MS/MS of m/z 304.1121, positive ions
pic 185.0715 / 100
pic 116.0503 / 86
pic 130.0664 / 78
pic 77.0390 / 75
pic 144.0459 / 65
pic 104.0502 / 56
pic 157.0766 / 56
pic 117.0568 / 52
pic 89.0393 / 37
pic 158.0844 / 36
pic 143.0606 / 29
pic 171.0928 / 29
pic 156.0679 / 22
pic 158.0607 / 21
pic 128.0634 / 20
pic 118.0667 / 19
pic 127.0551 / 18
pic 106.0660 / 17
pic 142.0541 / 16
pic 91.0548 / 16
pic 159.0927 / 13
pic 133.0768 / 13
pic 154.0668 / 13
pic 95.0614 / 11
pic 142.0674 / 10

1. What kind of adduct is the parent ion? [M+H]+
2. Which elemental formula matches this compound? C15H17N3O2S
3. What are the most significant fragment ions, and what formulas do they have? 185.0715 C11H9N2O+; 157.0766 C10H9N2+; 77.0390 C6H5+
4. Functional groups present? amide; benzene ring; pyrazole
5. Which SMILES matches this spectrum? Cc1nn(-c2ccccc2)cc1C(=O)N1CCS(=O)CC1
6. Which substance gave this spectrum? 4-(3-methyl-1-phenyl-1H-pyrazole-4-carbonyl)-1lambda4-thiomorpholin-1-one
7. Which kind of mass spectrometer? Bruker timsTOF Pro 2
8. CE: 60 eV
